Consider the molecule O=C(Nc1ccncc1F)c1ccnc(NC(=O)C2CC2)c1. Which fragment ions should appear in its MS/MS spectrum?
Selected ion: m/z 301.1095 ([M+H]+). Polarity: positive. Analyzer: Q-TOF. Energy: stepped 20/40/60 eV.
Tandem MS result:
strong (>30%): 301.1105 233.0839
medium (5-30%): 114.0355 121.0401 283.0995 281.1040 94.0528 189.0664 93.0451 69.0344
